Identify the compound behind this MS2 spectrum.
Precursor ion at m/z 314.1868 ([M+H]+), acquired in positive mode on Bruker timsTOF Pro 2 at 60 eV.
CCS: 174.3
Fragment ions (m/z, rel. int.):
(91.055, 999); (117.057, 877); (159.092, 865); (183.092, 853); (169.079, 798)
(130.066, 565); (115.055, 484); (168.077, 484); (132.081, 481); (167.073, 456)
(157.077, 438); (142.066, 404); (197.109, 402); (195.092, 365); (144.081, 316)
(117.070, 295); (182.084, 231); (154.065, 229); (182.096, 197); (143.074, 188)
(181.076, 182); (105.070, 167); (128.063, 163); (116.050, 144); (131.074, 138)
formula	C18H23N3O2
smiles	Cc1ccccc1-n1nccc1C1OCCC1C(=O)NC(C)C
name	(2S,3S)-2-[1-(2-methylphenyl)-1H-pyrazol-5-yl]-N-(propan-2-yl)oxolane-3-carboxamide
